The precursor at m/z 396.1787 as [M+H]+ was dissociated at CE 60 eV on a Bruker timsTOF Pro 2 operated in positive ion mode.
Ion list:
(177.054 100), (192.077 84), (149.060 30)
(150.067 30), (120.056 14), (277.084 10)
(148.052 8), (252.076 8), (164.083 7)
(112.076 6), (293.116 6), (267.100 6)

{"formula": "C19H21N7O3", "smiles": "COc1ccc(NC(=O)c2ccnc3ccnn23)c(N2CCN(C(C)=O)CC2)n1"}
